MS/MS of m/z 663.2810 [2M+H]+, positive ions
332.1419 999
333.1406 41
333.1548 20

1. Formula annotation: C17H21N3O2S
2. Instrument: Bruker timsTOF Pro 2
3. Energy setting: 20 eV
